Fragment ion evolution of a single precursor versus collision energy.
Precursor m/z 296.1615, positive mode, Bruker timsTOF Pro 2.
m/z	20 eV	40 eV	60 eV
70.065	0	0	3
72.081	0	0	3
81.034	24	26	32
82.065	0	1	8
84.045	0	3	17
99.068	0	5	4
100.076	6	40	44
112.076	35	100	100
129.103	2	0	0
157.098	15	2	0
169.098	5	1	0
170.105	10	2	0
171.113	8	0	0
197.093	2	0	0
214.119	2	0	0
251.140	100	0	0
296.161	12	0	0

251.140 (C13H19N2O3+) rules the low-energy spectrum, and 112.076 (C6H10NO+) rules the high-energy one.
{"adduct": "[M+H]+", "formula": "C14H21N3O4", "smiles": "CC1OCCN(CC(=O)N(C)Cc2ccco2)C1C(N)=O"}
